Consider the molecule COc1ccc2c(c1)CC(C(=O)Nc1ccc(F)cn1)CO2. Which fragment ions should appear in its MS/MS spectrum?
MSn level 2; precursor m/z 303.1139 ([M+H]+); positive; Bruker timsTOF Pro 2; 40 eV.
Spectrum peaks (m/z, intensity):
270.0802/7
269.0732/8
163.0760/73
149.0517/27
148.0525/9
139.0309/9
135.0811/84
125.0515/31
121.0651/8
120.0576/8
113.0516/100
107.0498/13
105.0704/39
103.0548/24
96.0249/36
79.0552/9
Collision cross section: 168.3
